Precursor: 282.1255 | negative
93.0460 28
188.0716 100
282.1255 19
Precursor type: [M-H]-. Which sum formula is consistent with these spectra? C16H17N3O2. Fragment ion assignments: 188.0716 C11H10NO2-; 93.0460 C5H5N2-. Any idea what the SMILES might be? CCc1ccc2occ(C(=O)NC(C)c3cc[nH]n3)c2c1. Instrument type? Bruker timsTOF Pro 2. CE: 20 eV. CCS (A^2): 169.1.
